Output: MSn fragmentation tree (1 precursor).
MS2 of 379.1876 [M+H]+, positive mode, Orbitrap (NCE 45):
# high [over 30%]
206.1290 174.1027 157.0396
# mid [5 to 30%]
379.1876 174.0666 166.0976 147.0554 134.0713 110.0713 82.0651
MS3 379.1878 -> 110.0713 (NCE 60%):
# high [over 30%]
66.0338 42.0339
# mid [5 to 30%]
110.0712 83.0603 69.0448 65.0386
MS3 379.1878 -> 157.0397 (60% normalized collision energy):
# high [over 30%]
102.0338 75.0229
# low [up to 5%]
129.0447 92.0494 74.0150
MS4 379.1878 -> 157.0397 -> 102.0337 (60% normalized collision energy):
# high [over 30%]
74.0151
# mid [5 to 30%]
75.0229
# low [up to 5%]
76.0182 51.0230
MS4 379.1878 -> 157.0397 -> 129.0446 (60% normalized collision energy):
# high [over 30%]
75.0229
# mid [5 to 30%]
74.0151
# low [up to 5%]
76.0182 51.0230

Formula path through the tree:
C20H23N6O2+ -(C15H15N3O2)-> C5H8N3+
C20H23N6O2+ -(C11H18N4O)-> C9H5N2O+ -(C2HNO)-> C7H4N+
C20H23N6O2+ -(C11H18N4O)-> C9H5N2O+ -(CO)-> C8H5N2+
Q: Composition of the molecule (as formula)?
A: C20H22N6O2
Q: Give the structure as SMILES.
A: COC1CC(CNC(=O)c2cnc3cnccc3c2)N(c2cc(C)ncn2)C1
